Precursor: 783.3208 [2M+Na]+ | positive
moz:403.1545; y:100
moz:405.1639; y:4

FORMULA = C21H21FN4O2
INSTRUMENT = Bruker timsTOF Pro 2
COLLISION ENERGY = 20/40/60 eV combined
CCS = 281.4
